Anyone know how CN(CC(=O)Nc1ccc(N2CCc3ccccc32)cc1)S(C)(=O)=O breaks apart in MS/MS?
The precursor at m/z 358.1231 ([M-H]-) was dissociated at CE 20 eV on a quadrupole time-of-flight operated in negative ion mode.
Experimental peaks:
# m/z|Abund|assignment
78.9861|0.149|CH3O2S-
84.0455|0.022|
148.0070|0.290|C4H6NO3S-
280.1455|1.000|C17H18N3O-
358.1228|0.556|C18H20N3O3S-
Ion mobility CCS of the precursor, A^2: 194.7
